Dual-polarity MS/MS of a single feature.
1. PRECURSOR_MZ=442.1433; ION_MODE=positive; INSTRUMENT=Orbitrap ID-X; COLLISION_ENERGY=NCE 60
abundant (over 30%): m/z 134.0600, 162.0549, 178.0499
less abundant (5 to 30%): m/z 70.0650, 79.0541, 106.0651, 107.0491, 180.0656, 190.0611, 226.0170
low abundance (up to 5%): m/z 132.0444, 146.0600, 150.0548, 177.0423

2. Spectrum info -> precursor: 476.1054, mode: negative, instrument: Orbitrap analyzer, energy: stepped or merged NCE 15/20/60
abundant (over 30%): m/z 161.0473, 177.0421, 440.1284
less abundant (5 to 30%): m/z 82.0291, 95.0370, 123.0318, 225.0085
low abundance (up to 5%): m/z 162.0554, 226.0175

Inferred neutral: 441.1360 from 442.1433 as [M+H]+; 441.1360 from 476.1054 as [M+Cl]-
- Which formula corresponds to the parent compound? C22H23N3O5S
- Determine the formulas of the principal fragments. from the [M+Cl]- precursor, 440.1284 C22H22N3O5S-, 162.0554 C9H8NO2-
- Structure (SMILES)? c1(C)cc2c(cc1S(=O)(=O)N1CCCC1C(=O)N1CCc3ccccc31)OCC(=O)N2
- What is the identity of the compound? 7-{[2-(2,3-DIHYDRO-1H-INDOLE-1-CARBONYL)PYRROLIDIN-1-YL]SULFONYL}-6-METHYL-3,4-DIHYDRO-2H-1,4-BENZOXAZIN-3-ONE
